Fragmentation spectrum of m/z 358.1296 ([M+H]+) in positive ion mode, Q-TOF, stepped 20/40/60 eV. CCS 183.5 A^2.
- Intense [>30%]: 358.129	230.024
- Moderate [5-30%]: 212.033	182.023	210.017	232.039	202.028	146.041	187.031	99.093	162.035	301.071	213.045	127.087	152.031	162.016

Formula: C15H15F4N5O
Smiles: CC1CN(C(=O)c2nnn(-c3cccc(F)c3)c2C(F)(F)F)CCN1
